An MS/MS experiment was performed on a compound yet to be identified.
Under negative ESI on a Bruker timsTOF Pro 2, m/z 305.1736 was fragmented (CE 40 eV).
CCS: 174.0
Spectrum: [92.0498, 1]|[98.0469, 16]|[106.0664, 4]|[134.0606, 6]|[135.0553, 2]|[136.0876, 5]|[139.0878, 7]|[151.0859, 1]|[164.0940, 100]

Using [M-H]-, the arithmetic 305.1736 + 1.0073 gives 306.1809 Da for M.
Accurate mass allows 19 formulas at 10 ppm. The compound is C14H22N6O2 (+1.5 ppm, 7 rings plus double bonds).
Peak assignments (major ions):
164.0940 C7H10N5-, loss of C7H11NO2
139.0878 C7H11N2O-, loss of C7H10N4O
134.0606 C8H8NO-, loss of C6H13N5O
106.0664 C7H8N-, loss of C7H13N5O2
98.0469 C2H4N5-, loss of C12H17NO2
Structural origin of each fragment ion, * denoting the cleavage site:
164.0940 *C1=C(C)N(C)c2nnnn2C1C
98.0469 *N(C)c1nnnn1*
Output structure CC1=C(C(=O)NCC2CCCOC2)C(C)n2nnnc2N1C, formula C14H22N6O2.
